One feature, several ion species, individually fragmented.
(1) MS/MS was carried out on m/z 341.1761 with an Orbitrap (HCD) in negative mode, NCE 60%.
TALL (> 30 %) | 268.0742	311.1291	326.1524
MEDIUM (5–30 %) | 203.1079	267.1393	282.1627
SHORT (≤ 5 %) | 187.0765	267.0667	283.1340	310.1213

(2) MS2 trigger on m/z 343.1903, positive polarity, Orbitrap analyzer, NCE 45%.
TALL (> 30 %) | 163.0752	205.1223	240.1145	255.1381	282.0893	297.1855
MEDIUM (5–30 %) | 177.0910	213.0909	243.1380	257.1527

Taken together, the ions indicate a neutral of 342.1834 from 341.1761 as [M-H]-, 342.1830 from 343.1903 as [M+H]+.
{"formula": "C21H26O4", "fragments": "from the [M-H]- precursor, 326.1524 C20H22O4-; 311.1291 C19H19O4-; 268.0742 C16H12O4-; 267.1393 C18H19O2-; 203.1079 C13H15O2-", "smiles": "COc1c(C(C)C)cc(O)c2c1CCC1C3=C(CCC21C)C(=O)OC3", "name": "Neotriptophenolide", "reported_from": "Tripterygium wilfordii, Tripterygium hypoglaucum"}
